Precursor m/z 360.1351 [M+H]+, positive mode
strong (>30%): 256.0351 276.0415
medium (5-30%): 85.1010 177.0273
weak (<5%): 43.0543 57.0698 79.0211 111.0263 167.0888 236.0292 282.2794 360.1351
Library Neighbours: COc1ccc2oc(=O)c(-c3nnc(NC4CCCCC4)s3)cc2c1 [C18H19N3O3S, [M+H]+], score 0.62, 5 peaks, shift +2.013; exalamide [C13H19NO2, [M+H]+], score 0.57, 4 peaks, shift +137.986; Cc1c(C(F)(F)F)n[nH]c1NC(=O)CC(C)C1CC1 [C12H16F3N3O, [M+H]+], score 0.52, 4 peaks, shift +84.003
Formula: C16H20F3N3OS
Precursor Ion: C16H21F3N3OS+
Fragments: 276.0415 C10H9F3N3OS+, 256.0351 C10H8F2N3OS+, 177.0273 C6H4F3N2O+, 167.0888 C10H15S+, 85.1010 C6H13+
Rdbe: 7
Smiles: CC(C)CC(C)c1sccc1NC(=O)c1cn(C)nc1C(F)(F)F
Name: Penthiopyrad
Instrument: Orbitrap ID-X
Collision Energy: 20% (normalized)
